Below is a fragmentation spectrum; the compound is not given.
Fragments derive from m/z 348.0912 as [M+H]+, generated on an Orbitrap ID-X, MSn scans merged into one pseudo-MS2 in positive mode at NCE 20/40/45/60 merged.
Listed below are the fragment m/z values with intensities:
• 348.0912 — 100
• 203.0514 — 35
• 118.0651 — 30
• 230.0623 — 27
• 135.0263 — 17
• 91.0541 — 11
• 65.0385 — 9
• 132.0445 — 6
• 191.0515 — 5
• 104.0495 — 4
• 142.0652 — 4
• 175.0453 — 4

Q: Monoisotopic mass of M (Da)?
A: 347.0841
Q: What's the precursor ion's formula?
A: C18H14N5OS+
Q: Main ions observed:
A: 132.0445 C8H6NO+, 104.0495 C7H6N+, 91.0541 C7H7+
Q: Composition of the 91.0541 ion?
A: C7H7+
Q: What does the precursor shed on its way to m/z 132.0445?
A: C10H8N4S
Q: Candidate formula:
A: C18H13N5OS
Q: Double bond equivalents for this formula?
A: 15
Q: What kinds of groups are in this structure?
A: benzene ring
Q: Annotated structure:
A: Cc1cccc(-c2nnc3sc(Cc4noc5ccccc45)nn23)c1
Q: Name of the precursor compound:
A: 3-{[3-(3-methylphenyl)[1,2,4]triazolo[3,4-b][1,3,4]thiadiazol-6-yl]methyl}-1,2-benzisoxazole
